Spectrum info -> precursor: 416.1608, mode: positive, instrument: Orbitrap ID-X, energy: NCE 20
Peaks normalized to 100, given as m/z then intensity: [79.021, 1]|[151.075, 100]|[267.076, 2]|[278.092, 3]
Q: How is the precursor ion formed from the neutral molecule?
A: [M+H]+
Q: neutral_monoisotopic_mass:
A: 415.1532
Q: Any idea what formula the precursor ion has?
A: C24H22N3O4+
Q: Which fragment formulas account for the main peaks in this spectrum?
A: 278.092 C16H12N3O2+; 151.075 C9H11O2+
Q: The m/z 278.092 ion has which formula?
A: C16H12N3O2+
Q: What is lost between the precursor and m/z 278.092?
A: C8H10O2
Q: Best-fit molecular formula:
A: C24H21N3O4
Q: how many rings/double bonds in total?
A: 16
Q: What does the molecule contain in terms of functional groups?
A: amide; methoxy; benzene ring
Q: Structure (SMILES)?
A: COc1ccc(CNC(=O)c2nn(-c3ccccc3)c3ccccc3c2=O)c(OC)c1
